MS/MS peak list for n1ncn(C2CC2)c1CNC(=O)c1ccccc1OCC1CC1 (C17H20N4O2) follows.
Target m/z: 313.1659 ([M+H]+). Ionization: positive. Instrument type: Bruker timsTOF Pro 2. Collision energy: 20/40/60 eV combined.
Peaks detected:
313.167 100
193.146 66
259.120 47
139.099 33
121.030 24
110.072 16
164.119 11
175.076 9
122.072 7
133.029 6
147.082 5
161.061 4
108.057 4
136.088 3
91.055 3
93.034 3
105.071 3
133.066 2
